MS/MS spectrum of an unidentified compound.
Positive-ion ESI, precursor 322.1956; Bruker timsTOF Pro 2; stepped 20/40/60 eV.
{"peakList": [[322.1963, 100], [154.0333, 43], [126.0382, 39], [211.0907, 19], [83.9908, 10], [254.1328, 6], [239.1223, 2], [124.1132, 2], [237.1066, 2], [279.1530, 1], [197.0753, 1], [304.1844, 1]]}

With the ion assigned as [M+H]+, the free molecule has mass 322.1956 - 1.0073 = 321.1883.
Tolerance 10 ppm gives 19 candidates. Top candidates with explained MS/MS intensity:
C14H28FN3O2S -0.9 ppm, 42%
C12H22F3N7 -1.7 ppm, 60%
C17H27N3OS +2.6 ppm, 100%
C14H25F2N3O3 +6.0 ppm, 100%
C10H24FN9S +7.4 ppm, 99%
While C17H27N3OS and C14H25F2N3O3 explain an equal share of the peaks, the assignment goes to C17H27N3OS (+2.6 ppm, RDBE 6).
Explained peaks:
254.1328 C12H20N3OS+, loss of C5H8
211.0907 C10H15N2OS+, loss of C7H13N
154.0333 C7H8NOS+, loss of C10H20N2
126.0382 C6H8NS+, loss of C11H20N2O
83.9908 C3H2NS+, loss of C14H26N2O
Here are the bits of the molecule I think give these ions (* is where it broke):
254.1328 *N1CCCN(C(=O)c2cnc(C(C)C)s2)CC1
154.0333 *C(=O)c1cnc(C(C)C)s1
126.0382 *c1cnc(C(C)C)s1
83.9908 *c1cnc(*)s1
It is 1-cyclopentyl-4-[2-(propan-2-yl)-1,3-thiazole-5-carbonyl]-1,4-diazepane, C17H27N3OS; SMILES string CC(C)c1ncc(C(=O)N2CCCN(C3CCCC3)CC2)s1.
